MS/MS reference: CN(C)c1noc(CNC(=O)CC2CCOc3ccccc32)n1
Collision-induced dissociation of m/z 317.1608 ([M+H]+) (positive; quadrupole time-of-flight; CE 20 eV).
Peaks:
143.0933 100
126.0667 82
133.0652 61
131.0496 12
317.1617 7
114.0669 5
232.0975 5
204.1024 4
86.0719 3
175.0755 2
105.0707 2
Collision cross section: 165.6
